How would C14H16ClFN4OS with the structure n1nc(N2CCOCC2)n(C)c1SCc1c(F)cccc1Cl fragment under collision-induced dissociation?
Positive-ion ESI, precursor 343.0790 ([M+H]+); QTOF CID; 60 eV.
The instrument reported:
107.030	16
108.037	9
116.991	6
142.044	17
143.006	100
155.040	4
169.055	3
